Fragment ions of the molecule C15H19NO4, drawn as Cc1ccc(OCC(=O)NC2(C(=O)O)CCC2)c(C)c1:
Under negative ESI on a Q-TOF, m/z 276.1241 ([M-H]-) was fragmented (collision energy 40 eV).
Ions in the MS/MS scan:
Ion m/z,Relative intensity
114.0565,12
121.0661,100
124.0401,4
126.0197,5
Ion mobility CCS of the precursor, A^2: 172.3
